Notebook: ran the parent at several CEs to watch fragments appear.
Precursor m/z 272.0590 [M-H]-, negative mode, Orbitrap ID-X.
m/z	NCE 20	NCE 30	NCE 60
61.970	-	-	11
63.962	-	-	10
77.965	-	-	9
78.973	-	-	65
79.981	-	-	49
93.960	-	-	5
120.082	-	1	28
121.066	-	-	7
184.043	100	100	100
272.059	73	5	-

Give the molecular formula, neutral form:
C11H15NO5S
Translate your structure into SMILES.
Cc1ccc(S(=O)(=O)NCC(O)C(=O)O)c(C)c1
